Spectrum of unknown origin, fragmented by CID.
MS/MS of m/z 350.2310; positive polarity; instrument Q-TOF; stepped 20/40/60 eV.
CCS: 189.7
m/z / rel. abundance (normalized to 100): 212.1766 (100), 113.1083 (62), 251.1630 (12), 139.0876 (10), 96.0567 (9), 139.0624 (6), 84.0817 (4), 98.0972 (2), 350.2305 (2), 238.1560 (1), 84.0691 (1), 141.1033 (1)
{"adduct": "[M+H]+", "neutral_mass": "349.2226", "precursor_ion": "C16H28N7O2+", "fragments": "251.1630 C11H19N6O+; 212.1766 C11H22N3O+; 139.0876 C7H11N2O+; 139.0624 C5H7N4O+; 113.1083 C6H13N2+; 96.0567 C4H6N3+; 84.0817 C5H10N+", "formula": "C16H27N7O2", "rdbe": "7", "groups": "amide; tertiary amine; urea; piperazine; pyrrolidine", "smiles": "CC(C(=O)N1CCCC1)N1CCN(C(=O)NCc2ncn(C)n2)CC1"}
